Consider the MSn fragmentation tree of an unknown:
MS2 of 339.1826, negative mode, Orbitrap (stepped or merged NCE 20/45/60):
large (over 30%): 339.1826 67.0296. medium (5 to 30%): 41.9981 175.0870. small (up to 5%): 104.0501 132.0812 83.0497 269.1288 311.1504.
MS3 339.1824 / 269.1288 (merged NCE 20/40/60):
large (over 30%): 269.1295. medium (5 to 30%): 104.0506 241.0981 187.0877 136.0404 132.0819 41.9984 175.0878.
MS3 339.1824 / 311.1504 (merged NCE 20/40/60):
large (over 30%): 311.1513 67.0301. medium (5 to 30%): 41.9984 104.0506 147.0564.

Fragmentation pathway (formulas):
C19H23N4O2-, minus C2H4 gives C17H19N4O2-
ADDUCT	[M-H]-
FORMULA	C19H24N4O2
SMILES	O=C(NC1CC(Cn2cccn2)CC1O)c1ccc(C2CCC2)nc1
